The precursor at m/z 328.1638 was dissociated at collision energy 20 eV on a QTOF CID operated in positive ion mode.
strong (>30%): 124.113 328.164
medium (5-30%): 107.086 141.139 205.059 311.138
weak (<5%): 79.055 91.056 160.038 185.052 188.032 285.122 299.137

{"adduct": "[M+H]+", "formula": "C16H20F3N3O", "smiles": "NC1CC12CCC(NC(=O)Cc1cnccc1C(F)(F)F)CC2"}
